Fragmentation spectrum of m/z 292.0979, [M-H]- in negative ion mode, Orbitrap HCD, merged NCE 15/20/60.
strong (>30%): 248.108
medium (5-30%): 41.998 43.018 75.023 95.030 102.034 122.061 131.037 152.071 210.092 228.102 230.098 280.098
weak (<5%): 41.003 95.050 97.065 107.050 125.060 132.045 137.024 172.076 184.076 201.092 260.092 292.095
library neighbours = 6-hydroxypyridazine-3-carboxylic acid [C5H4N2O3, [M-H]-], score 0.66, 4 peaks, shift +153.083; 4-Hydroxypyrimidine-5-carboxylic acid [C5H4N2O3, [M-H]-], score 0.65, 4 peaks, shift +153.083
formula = C15H16FNO4
rdbe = 8
smiles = O=C(O)C(NC(=O)C1CC2CCC1O2)c1ccccc1F
